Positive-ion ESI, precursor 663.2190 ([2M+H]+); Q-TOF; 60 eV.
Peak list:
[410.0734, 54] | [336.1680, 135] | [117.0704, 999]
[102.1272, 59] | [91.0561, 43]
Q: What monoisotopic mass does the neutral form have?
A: 331.1042
Q: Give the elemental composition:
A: C18H18FNO2S
Q: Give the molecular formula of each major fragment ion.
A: 117.0704 C9H9+
Q: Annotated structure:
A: c1(NC(=O)C(C)S(=O)CC=Cc2ccccc2)ccccc1F
